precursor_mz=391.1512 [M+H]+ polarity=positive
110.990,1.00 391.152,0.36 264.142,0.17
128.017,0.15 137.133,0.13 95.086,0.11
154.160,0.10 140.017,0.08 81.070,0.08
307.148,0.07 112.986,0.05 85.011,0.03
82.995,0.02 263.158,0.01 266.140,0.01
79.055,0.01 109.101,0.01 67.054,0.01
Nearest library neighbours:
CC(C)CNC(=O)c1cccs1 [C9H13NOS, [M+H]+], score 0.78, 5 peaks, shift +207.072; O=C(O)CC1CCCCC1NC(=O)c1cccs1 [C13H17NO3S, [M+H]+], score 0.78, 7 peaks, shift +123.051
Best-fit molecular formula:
C20H26N2O2S2
Proposed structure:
CC1(C)CC(NC(=O)c2cccs2)CC(C)(CNC(=O)c2cccs2)C1
Which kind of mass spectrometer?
Bruker timsTOF Pro 2
Collision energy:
stepped 20/40/60 eV
Collision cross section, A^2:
191.2
